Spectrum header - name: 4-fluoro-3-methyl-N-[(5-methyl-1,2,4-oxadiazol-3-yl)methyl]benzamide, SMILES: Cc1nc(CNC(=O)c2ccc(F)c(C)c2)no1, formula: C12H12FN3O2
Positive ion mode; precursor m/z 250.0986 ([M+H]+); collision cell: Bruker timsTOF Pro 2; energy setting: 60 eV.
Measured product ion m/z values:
high, 30-100% | 109.0452 [C7H6F+] 83.0299
mid, 5-30% | 137.0402 [C8H6FO+] 89.0392
